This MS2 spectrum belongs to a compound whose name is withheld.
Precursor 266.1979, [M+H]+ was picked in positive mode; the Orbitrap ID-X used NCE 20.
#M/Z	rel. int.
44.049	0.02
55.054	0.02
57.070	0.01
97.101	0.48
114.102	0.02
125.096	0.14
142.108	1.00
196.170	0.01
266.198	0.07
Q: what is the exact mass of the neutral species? 265.1903
Key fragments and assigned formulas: 142.108 C5H12N5+, 125.096 C8H13O+, 97.101 C7H13+
What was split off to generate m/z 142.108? C8H12O
Formula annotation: C13H23N5O
Ring/double-bond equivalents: 5
Which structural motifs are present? amide
Candidate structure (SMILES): CC(CN(C)C(=O)C1CCCC1(C)C)c1nn[nH]n1
